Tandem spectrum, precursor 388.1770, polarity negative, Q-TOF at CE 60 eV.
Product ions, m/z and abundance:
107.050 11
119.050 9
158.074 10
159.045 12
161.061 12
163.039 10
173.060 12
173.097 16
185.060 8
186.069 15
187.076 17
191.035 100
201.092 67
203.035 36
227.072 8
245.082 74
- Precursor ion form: [M-H]-
- What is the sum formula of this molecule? C21H27NO6
- Can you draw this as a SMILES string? COc1c(C)c2c(c(O)c1CC=C(C)CCC(=O)N1CC(C)(O)C1)C(=O)OC2
